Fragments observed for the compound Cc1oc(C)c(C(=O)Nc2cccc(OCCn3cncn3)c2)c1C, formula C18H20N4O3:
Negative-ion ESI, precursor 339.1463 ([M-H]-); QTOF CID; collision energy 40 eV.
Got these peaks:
No.,m/z,Intensity (%)
1,108.044,100
2,134.025,46
3,172.076,13
4,176.071,9
5,227.062,14
6,228.066,19
7,242.081,20
8,242.091,12
9,244.093,20
10,244.098,15
11,324.123,16
12,339.148,31
Collision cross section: 196.6
